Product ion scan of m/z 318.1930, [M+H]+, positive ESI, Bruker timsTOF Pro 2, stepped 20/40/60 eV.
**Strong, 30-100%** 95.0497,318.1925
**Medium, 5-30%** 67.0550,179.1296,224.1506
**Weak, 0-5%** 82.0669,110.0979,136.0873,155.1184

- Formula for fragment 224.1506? C10H18N5O+
- Formula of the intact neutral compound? C16H23N5O2
- What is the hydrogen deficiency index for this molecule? 8
- Any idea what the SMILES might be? CC(NC(=O)CN1CCCC(Cn2cncn2)C1)c1ccco1
